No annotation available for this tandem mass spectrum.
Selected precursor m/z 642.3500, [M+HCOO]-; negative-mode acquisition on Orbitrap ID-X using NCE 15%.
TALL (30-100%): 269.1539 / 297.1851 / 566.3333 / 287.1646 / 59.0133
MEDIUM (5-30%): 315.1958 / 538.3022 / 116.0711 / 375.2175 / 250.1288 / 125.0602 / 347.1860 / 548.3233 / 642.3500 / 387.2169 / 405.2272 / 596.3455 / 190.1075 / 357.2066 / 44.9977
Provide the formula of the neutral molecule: C31H51NO10
Proposed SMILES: CCC1OC(=O)CC(O)C(C)C(OC2OC(C)C(O)C(N(C)C)C2O)C(CC=O)CC(C)C(=O)C=CC(C)=CC1CO
Molecule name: Mycaminosyltylonolide
